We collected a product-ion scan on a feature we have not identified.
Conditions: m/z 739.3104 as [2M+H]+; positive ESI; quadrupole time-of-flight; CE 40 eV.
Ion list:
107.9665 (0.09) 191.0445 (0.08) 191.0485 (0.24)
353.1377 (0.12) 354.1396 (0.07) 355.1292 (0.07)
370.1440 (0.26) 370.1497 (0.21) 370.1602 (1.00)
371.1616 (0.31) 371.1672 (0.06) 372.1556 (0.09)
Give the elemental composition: C17H24FN3O3S
Which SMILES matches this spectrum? NS(=O)(=O)N1CCC(C(=O)NC2CCC(c3ccc(F)cc3)C2)CC1
